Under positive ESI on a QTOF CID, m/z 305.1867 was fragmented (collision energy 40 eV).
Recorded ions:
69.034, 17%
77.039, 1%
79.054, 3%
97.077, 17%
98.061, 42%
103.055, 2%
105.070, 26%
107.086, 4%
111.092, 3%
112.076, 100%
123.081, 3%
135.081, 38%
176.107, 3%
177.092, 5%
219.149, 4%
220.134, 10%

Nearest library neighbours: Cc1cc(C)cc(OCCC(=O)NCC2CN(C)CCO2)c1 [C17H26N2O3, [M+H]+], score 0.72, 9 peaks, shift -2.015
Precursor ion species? [M+H]+
What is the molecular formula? C17H24N2O3
Fragmentation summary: 135.081 C9H11O+, 112.076 C6H10NO+, 98.061 C5H8NO+
Identity: N-[2-(cyclopropylformamido)ethyl]-3-(2,5-dimethylphenoxy)propanamide
Deduced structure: c1(OCCC(=O)NCCNC(=O)C2CC2)cc(C)ccc1C
